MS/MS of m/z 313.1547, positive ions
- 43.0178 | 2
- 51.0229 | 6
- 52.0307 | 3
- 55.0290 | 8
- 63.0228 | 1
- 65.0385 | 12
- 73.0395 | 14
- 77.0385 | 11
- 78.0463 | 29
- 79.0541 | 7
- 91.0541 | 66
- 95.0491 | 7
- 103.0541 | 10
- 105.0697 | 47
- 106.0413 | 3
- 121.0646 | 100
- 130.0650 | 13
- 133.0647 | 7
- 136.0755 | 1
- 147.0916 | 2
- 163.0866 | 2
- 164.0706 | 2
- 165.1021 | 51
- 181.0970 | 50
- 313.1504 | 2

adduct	[M+H]+
formula	C18H20N2O3
diagnostic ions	121.0646 = methoxybenzyl; 91.0541 = benzyl/tropylium; 77.0385 = phenyl
rdbe	10
groups	amide, methoxy, benzene ring
smiles	C(=O)(CCc1ccccc1)NNC(=O)Cc1ccc(OC)cc1
instrument	Orbitrap ID-X, MSn scans merged into one pseudo-MS2
collision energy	merged NCE 15/20/40/60
